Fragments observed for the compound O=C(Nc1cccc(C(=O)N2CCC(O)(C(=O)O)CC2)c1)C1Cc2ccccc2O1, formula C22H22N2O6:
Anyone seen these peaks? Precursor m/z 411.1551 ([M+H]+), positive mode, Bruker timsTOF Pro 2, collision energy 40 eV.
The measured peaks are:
{"peak_list": [[132.0446, 3, "C8H6NO+"], [167.0761, 8], [182.0969, 4, "C13H12N+"], [192.0817, 3, "C14H10N+"], [210.0918, 5, "C14H12NO+"], [238.0862, 5, "C15H12NO2+"], [266.0818, 100, "C16H12NO3+"]]}
Collision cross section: 206.1
